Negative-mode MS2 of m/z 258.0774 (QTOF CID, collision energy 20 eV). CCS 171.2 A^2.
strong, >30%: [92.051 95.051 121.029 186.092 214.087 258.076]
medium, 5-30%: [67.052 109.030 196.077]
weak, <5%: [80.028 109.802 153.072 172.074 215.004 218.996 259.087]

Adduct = [M-H]-
Formula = C14H13NO4
Smiles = c1ccc(C(=O)O)cc1NC(=O)c1oc(C)cc1C
